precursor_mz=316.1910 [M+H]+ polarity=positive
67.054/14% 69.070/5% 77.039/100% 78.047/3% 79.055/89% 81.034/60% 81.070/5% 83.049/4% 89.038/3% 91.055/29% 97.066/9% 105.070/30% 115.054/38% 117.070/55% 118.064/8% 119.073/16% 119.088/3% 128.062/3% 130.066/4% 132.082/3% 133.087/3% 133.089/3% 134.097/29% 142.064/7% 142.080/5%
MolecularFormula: C19H25NO3
Assign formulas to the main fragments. 134.097 C9H12N+; 117.070 C9H9+; 115.054 C9H7+; 105.070 C8H9+; 91.055 C7H7+; 81.034 C5H5O+; 79.055 C6H7+; 77.039 C6H5+
Indicative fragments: 91.055 = benzyl/tropylium, 77.039 = phenyl
Annotated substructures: amide; benzene ring; morpholine
Deduced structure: Cc1ccccc1C1CN(C(=O)C2CC3CCC2O3)C(C)CO1
Which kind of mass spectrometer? Bruker timsTOF Pro 2
Energy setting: 60 eV
CCS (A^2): 168.9
